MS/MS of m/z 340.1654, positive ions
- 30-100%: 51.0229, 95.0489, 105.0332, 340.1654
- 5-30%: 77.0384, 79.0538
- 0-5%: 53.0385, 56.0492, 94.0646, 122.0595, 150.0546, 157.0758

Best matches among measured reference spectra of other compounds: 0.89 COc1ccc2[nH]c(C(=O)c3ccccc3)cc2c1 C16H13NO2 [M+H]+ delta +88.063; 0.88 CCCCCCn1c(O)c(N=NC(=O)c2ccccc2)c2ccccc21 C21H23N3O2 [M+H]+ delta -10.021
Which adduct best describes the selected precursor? [M+H]+
What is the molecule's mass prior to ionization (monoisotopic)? 339.1583
Possible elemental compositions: C11H22F5N3O3 (0.0 ppm), C19H21N3O3 (-0.5 ppm), C9H19F2N9O3 (+0.7 ppm), C14H22ClN7O (+2.0 ppm), C14H24F3N3OS (-3.2 ppm); 21 CHNOPSFCl formulas within 5 ppm
Based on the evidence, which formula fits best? C19H21N3O3
Major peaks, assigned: 157.0758 C10H9N2+; 105.0332 C7H5O+; 79.0538 C6H7+; 77.0384 C6H5+; 51.0229 C4H3+
Fingerprint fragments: 105.0332 = benzoyl; 77.0384 = phenyl
Assigned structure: CCc1cc(C(=O)N2CCN(C(=O)c3ccccc3)CC2)cc(=O)[nH]1
Common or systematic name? 4-(4-benzoylpiperazine-1-carbonyl)-6-ethyl-1,2-dihydropyridin-2-one
Instrument: Orbitrap ID-X, MSn scans merged into one pseudo-MS2
CE: merged NCE 15/20/30/40/60
